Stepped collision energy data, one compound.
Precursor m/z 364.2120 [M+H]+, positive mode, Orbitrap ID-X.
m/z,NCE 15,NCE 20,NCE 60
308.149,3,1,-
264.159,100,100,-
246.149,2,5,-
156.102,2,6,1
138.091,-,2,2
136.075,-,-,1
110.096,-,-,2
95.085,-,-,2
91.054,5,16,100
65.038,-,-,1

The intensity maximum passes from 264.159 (C15H22NO3+) at low energy to 91.054 (C7H7+) at high energy.
FRAGMENTS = 264.159 C15H22NO3+; 91.054 C7H7+
FORMULA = C20H29NO5
SMILES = CC(C(=O)OCc1ccccc1)C(O)C1CCCN1C(=O)OC(C)(C)C
